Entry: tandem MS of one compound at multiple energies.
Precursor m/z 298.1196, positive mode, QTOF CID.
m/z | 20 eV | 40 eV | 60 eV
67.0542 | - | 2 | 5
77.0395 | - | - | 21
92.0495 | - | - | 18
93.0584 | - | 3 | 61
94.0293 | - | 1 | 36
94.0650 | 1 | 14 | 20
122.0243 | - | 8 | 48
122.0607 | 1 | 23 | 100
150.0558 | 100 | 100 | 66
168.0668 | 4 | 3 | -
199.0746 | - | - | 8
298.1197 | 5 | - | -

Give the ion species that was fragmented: [M+H]+. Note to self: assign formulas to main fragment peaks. 122.0607 C7H8NO+, 94.0293 C5H4NO+, 93.0584 C6H7N+, 92.0495 C6H6N+, 77.0395 C6H5+. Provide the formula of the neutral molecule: C16H15N3O3. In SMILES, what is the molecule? COc1cccc(-c2noc(-c3coc(C4CCC4)n3)n2)c1.
